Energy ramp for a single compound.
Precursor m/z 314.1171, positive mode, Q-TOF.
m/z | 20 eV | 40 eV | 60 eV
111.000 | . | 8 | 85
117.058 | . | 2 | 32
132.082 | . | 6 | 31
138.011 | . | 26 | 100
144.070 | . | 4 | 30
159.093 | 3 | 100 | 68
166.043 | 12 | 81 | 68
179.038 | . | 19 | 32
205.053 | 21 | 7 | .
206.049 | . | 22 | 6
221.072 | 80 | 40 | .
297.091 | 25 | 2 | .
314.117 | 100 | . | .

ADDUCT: [M+H]+
FRAGMENTS: 297.091 C16H14ClN4+, 221.072 C11H12ClN3+, 206.049 C10H9ClN3+, 205.053 C11H10ClN2+, 179.038 C9H8ClN2+, 111.000 C6H4Cl+
FORMULA: C16H16ClN5
SMILES: CCc1c(NCc2ncccn2)cnn1-c1ccc(Cl)cc1
NAME: 1-(4-chlorophenyl)-5-ethyl-N-[(pyrimidin-2-yl)methyl]-1H-pyrazol-4-amine
